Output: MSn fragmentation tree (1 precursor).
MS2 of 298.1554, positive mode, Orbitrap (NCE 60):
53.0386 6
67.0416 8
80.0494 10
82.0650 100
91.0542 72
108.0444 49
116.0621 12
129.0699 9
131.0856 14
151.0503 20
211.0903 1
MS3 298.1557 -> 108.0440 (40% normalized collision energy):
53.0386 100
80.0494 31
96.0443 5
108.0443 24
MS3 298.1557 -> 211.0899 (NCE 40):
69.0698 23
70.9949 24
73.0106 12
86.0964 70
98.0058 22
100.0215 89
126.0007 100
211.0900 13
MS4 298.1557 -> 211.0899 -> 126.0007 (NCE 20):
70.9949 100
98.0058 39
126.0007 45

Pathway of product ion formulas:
C17H20N3O2+ -(C11H14N2O)-> C6H6NO+
- What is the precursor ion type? [M+H]+
- Neutral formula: C17H19N3O2
- Deduced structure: c1cccc(C2CC2CNC(=O)c2cc(C(N)=O)cn2C)c1
